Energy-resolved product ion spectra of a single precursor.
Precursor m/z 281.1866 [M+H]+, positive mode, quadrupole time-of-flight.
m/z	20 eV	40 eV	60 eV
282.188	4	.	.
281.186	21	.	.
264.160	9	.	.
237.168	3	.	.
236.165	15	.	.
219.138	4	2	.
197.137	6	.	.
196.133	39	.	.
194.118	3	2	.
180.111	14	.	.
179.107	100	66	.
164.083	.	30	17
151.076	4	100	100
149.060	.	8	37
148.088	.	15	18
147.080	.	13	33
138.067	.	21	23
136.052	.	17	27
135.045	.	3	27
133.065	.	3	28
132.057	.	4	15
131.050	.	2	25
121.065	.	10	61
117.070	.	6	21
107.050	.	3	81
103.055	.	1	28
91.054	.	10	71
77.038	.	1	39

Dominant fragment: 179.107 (C11H15O2+) at low energy, 151.076 (C9H11O2+) at high energy.
Which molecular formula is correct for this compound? C15H24N2O3. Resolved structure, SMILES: C(C)(C)(N)C(=O)NC(C)Cc1ccc(OC)c(OC)c1.
